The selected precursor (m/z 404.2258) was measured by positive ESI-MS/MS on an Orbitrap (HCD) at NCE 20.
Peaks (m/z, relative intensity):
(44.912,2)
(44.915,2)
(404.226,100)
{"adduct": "[M+H]+", "candidate_formulas": "C15H35ClFN5O2S (+0.3 ppm), C21H27F2N5O (+0.4 ppm), C16H33N7OS2 (-0.7 ppm), C17H32F3NO6 (+0.9 ppm), C12H30FN7O7 (-1.4 ppm); 31 CHNOPSFCl formulas within 5 ppm", "formula": "C21H27F2N5O"}
